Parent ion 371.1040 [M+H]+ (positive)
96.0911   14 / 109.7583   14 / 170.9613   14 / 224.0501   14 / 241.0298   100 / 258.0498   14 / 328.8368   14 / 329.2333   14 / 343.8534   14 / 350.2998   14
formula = C17H17F3N2O2S
fragments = 241.0298 C12H8F3S+
groups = amide; tertiary amine; benzene ring; morpholine; thiophene; trifluoromethyl
smiles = C(N)(=O)C1CN(Cc2ccc(-c3ccc(C(F)(F)F)cc3)s2)CCO1
name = 4-({5-[4-(trifluoromethyl)phenyl]thiophen-2-yl}methyl)morpholine-2-carboxamide
instrument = Bruker timsTOF Pro 2
collision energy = 40 eV
ccs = 256.2
